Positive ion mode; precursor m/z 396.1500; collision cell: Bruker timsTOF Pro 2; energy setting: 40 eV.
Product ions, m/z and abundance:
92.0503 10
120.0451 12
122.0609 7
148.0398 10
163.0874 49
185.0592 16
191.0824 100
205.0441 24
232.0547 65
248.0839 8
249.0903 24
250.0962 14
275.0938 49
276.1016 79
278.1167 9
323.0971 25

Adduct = [M+H]+
Neutral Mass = 395.1416
Formula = C20H21N5O2S
Smiles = S(C)c1cnn(-c2ccccc2)c1NC(=O)c1ccc(C(=O)N(C)C)nc1C
